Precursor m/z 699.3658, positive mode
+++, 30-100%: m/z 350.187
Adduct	[2M+H]+
Formula	C21H23N3O2
Instrument	Bruker timsTOF Pro 2
Collision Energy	40 eV
Ccs	265.8
